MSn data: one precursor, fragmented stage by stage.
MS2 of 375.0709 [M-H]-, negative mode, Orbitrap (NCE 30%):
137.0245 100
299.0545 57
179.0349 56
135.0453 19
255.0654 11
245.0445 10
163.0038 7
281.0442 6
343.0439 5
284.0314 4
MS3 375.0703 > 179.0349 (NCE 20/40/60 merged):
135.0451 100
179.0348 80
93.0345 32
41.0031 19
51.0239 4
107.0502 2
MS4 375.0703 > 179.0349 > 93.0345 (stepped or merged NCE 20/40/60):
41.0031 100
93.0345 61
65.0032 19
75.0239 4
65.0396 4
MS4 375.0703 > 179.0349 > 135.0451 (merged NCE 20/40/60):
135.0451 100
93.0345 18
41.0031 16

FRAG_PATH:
C18H15O9- -(C9H8O5)-> C9H7O4- -(C3H2O3)-> C6H5O-
C18H15O9- -(C9H8O5)-> C9H7O4- -(CO2)-> C8H7O2-
1. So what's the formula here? C18H16O9
2. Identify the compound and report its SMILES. COCc1c(O)c(C(=O)O)c(C)c2c1OC(=O)c1c(C)cc(O)c(O)c1O2
